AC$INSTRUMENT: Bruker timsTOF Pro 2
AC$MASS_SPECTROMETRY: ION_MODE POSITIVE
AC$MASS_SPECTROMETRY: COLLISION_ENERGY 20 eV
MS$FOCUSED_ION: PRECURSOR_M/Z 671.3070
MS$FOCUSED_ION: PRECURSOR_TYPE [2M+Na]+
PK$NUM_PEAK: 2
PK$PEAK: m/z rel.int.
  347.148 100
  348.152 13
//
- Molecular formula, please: C18H20N4O2
